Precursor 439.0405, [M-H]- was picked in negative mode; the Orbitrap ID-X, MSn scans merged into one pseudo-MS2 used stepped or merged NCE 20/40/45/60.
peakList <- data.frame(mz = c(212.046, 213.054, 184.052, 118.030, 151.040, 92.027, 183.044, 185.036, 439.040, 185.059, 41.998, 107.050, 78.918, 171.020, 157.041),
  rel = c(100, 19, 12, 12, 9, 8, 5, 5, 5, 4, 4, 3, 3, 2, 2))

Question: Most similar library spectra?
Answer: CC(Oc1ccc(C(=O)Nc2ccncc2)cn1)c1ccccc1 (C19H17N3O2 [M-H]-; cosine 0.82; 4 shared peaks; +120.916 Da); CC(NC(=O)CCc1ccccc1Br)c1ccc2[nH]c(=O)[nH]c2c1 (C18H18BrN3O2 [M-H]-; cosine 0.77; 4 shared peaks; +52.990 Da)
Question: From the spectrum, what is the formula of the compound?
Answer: C20H17BrN4O3
Question: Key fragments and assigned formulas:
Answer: 213.054 C11H7N3O2-, 212.046 C11H6N3O2-, 185.059 C10H7N3O-, 184.052 C10H6N3O-, 183.044 C10H5N3O-, 118.030 C7H4NO-, 92.027 C6H4O-, 41.998 CNO-
Question: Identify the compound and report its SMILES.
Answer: COc1ccc(C(=O)Nc2nccnc2C(=O)NCc2ccc(Br)cc2)cc1
Question: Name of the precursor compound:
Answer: N-[(4-BROMOPHENYL)METHYL]-3-(4-METHOXYBENZAMIDO)PYRAZINE-2-CARBOXAMIDE
